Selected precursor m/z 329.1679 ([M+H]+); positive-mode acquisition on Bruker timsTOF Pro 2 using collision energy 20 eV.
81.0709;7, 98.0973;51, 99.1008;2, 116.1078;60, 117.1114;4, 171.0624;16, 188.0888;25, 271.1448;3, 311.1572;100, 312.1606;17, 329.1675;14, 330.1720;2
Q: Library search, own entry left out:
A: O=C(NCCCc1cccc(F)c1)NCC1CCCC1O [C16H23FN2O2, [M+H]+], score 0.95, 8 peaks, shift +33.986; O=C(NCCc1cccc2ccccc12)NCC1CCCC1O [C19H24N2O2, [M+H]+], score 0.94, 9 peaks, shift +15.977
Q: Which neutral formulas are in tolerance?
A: C9H22F2N8OS (+0.3 ppm), C16H22F2N2O3 (+2.4 ppm), C14H27F2O4P (-2.7 ppm), C11H23ClF2N6O (+5.0 ppm); 42 CHNOPSFCl formulas within 10 ppm
Q: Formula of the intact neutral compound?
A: C16H22F2N2O3
Q: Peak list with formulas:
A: 311.1572 C16H21F2N2O2+; 188.0888 C9H12F2NO+; 171.0624 C9H9F2O+; 116.1078 C6H14NO+; 98.0973 C6H12N+; 81.0709 C6H9+
Q: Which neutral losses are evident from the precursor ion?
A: H2O (water) to 311.1572
Q: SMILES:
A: O=C(NCCc1ccc(OC(F)F)cc1)NCC1CCCC1O
